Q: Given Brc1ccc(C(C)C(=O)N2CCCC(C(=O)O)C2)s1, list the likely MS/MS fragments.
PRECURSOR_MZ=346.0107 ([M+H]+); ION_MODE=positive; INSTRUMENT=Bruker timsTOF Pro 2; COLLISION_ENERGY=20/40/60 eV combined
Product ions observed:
84.081 15
109.011 3
110.019 38
112.076 20
130.087 20
188.937 100
300.006 15
328.000 27
346.011 48
